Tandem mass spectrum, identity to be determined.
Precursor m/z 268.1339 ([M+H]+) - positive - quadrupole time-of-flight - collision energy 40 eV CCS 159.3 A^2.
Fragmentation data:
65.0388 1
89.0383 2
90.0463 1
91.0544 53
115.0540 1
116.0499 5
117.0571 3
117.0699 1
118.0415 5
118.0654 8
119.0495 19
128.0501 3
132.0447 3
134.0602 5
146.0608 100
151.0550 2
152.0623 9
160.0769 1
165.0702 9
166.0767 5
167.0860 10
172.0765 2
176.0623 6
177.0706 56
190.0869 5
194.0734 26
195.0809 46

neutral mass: 267.1259
precursor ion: C17H18NO2+
fragments: 177.0706 C14H9+, 146.0608 C9H8NO+, 91.0544 C7H7+
diagnostic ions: 91.0544 = benzyl/tropylium
formula: C17H17NO2
rdbe: 10
smiles: O=C(c1ccccc1Cc1ccccc1)N1CC(O)C1
name: 1-(2-benzylbenzoyl)azetidin-3-ol
